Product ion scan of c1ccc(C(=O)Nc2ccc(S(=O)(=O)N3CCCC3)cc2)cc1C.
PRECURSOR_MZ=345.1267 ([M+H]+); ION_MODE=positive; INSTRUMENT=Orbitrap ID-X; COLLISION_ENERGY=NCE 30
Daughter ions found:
m/z|Relative|assignment
70.0650|0.41|C4H8N+
72.0806|0.13|C4H10N+
119.0490|1.00|C8H7O+
210.0913|0.58|C14H12NO+
274.0531|0.79|C14H12NO3S+
345.1257|0.06|C18H21N2O3S+
